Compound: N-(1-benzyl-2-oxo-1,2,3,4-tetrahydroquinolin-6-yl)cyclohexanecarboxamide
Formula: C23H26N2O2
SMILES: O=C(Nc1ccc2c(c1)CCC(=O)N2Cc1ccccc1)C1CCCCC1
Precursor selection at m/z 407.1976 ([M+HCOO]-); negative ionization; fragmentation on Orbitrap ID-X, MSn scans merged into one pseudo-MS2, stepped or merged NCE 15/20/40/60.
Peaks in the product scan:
Abundant (>30%): 187.051,270.137,361.192. Less abundant (5-30%): 44.998,160.064. Low abundance (<5%): 41.998,159.056,185.036,226.123.
